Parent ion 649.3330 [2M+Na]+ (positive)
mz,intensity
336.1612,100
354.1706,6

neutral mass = 313.1712
formula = C16H27NO3S
fragments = 336.1612 C16H27NNaO3S+
instrument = Bruker timsTOF Pro 2
collision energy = 40 eV
ccs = 266.2
